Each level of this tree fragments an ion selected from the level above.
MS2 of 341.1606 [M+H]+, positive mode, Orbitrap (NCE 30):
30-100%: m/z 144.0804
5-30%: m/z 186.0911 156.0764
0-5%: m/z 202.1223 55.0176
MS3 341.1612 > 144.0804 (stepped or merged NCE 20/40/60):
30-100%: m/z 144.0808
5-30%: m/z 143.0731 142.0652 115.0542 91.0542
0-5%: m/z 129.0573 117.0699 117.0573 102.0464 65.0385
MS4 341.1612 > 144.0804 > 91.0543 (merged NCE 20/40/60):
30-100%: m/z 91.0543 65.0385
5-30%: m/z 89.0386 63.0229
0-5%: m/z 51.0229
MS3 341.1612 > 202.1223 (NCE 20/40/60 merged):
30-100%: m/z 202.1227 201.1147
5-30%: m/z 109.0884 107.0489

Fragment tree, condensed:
C18H21N4O3+ -(C8H11N3O3)-> C10H10N+ -(C3H3N)-> C7H7+
Empirical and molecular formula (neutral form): C18H20N4O3
Top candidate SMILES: Cc1ccc2[nH]cc(CCC(=O)N3CCN4C(=O)NC(=O)C4C3)c2c1
